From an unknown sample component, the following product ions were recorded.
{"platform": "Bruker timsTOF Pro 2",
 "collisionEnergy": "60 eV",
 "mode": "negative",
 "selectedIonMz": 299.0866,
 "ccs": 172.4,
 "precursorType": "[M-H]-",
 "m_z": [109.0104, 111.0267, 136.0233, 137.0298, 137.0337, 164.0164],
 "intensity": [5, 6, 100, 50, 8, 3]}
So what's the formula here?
C16H16N2O2S
What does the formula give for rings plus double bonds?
10
Output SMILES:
Cc1ccccc1C(=O)Nc1sc2c(c1C(N)=O)CCC2
